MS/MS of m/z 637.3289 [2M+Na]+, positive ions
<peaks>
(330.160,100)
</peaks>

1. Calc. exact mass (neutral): 307.1696
2. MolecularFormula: C16H22FN3O2
3. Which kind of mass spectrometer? Bruker timsTOF Pro 2
4. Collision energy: 20 eV
5. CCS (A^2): 251.4
